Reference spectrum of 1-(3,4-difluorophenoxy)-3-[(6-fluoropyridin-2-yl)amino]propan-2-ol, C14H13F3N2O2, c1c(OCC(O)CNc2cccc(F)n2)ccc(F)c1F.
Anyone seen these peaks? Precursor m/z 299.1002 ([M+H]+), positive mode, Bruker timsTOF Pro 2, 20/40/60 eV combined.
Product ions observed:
s 30-100%	125.052 281.091 96.026 299.101 169.078
m 5-30%	151.068 137.052 169.047 113.021 141.052 113.052 115.036 98.041 143.031 76.019 95.030
CCS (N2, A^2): 166.8
